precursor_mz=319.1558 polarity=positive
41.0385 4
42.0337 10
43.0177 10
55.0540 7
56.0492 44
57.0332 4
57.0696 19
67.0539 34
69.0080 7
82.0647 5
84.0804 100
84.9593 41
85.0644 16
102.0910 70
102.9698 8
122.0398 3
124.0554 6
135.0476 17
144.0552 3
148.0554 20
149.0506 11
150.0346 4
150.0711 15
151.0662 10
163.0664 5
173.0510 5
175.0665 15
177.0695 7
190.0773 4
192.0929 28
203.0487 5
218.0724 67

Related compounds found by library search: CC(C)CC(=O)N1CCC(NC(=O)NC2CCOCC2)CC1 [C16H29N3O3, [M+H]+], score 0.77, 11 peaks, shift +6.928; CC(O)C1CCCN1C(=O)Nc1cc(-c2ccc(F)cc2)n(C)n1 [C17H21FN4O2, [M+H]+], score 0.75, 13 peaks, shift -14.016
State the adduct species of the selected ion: [M+H]+
Neutral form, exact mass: 318.1492
Molecular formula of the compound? C16H19FN4O2
Annotated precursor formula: C16H20FN4O2+
Exercise: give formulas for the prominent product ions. 218.0724 C11H9FN3O+; 102.0910 C5H12NO+; 84.0804 C5H10N+
What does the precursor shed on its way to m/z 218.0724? C5H11NO
Compound: N-[5-(4-fluorophenyl)-1-methyl-1H-pyrazol-3-yl]-2-(hydroxymethyl)pyrrolidine-1-carboxamide
Compound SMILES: Cn1nc(NC(=O)N2CCCC2CO)cc1-c1ccc(F)cc1
Instrument: Orbitrap ID-X
CE: NCE 60
